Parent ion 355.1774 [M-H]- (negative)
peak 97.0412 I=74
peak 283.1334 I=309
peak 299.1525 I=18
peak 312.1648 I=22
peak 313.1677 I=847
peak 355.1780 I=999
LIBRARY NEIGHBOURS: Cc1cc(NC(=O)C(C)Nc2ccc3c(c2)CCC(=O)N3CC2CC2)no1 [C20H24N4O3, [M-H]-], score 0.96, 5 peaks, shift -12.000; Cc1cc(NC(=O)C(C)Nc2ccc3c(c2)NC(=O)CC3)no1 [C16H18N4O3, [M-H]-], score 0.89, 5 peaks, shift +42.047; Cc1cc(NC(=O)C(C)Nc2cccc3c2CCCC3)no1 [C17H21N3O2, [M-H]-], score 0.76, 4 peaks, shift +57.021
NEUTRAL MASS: 356.1848
CANDIDATE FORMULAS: C19H24N4O3 (-0.5 ppm), C16H33FO3S2 (-2.4 ppm), C13H29ClN4O5 (+5.7 ppm); 50 CHNOPSFCl formulas within 10 ppm
FORMULA: C19H24N4O3
GROUPS: amide; lactam; aniline nitrogen; benzene ring
NAME: N-(5-methyl-1,2-oxazol-3-yl)-2-[(2-oxo-1-propyl-1,2,3,4-tetrahydroquinolin-6-yl)amino]propanamide
SMILES: CCCN1C(=O)CCc2cc(NC(C)C(=O)Nc3cc(C)on3)ccc21
INSTRUMENT: Bruker timsTOF Pro 2
COLLISION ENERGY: 20 eV
CCS: 201.6
